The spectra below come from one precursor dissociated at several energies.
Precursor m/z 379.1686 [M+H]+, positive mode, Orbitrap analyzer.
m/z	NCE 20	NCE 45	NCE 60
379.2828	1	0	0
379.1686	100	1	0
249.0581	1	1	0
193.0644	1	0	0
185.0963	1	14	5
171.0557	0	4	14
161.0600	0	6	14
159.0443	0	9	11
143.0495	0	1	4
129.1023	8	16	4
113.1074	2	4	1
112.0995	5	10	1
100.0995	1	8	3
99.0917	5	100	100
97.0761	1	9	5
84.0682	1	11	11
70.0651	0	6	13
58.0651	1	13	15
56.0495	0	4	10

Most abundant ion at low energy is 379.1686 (C19H27N2O4S+); at high energy it is 99.0917 (C5H11N2+).
formula	C19H26N2O4S
smiles	CCCOc1ccc2cc(S(=O)(=O)N3CCN(CCO)CC3)ccc2c1
